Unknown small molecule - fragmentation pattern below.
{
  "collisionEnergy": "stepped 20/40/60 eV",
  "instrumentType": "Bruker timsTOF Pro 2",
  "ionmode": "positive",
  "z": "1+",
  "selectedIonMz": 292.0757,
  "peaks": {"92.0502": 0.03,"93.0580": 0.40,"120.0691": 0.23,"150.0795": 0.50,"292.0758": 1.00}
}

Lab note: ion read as [M+H]+, so M = 292.0757 - 1.0073 = 291.0684 Da.
Elemental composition C13H13N3O3S (+2.3 ppm, RDBE 9), picked from 49 formulas within 10 ppm.
Diagnostic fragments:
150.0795 C8H10N2O+, loss of C5H4NO2S
120.0691 C7H8N2+, loss of C6H6NO3S
93.0580 C6H7N+, loss of C7H7N2O3S
Putative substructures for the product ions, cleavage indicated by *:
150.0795 *Nc1cnc2c(c1)COCC2
It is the C13H13N3O3S compound drawn as c1ncccc1S(=O)(=O)Nc1cnc2c(c1)COCC2.
